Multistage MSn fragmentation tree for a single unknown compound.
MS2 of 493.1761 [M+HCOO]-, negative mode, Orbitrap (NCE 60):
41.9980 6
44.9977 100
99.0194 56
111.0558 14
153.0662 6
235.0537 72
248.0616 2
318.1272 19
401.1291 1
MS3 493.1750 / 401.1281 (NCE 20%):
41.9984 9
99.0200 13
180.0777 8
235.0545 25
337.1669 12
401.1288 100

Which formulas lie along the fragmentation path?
C22H29N4O7S-, minus C3H8O3 gives C19H21N4O4S-
Question: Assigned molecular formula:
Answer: C21H28N4O5S
Question: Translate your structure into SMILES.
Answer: CCOC(=O)CNC(=O)NC1CCN(C2=NS(=O)(=O)C(c3ccc(C)cc3)=C2C)CC1
Question: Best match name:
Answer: ETHYL N-({1-[4-METHYL-5-(4-METHYLPHENYL)-1,1-DIOXIDO-3-ISOTHIAZOLYL]-4-PIPERIDINYL}CARBAMOYL)GLYCINATE
